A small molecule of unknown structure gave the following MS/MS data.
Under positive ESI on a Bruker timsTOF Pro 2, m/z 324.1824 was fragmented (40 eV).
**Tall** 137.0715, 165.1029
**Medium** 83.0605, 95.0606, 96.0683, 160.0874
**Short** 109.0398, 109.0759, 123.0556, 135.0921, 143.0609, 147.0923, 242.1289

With [M+H]+ as the ion type, we get M = 324.1824 - 1.0073 = 323.1751.
10 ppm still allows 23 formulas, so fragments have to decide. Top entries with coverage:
C18H21N5O +1.6 ppm, 100%
C15H22FN5O2 -1.9 ppm, 99%
C16H26N3O2P -3.5 ppm, 99%
The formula C18H21N5O best accounts for the observed fragments, at +1.6 ppm and RDBE 11.
Interpreting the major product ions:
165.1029 C9H13N2O+, loss of C9H9N3
160.0874 C9H10N3+, loss of C9H12N2O
137.0715 C7H9N2O+, loss of C11H13N3
96.0683 C5H8N2+, loss of C13H14N3O
95.0606 C5H7N2+, loss of C13H15N3O
Structural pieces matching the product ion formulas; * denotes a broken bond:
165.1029 *C1CCCOC1c1nccn1C
160.0874 *Nc1ncnc2c(C)cccc12
137.0715 *CCOC(*)c1nccn1C
96.0683 *C(*)c1nccn1C
The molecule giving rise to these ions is Cc1cccc2c(NC3CCCOC3c3nccn3C)ncnc12 (C18H21N5O).
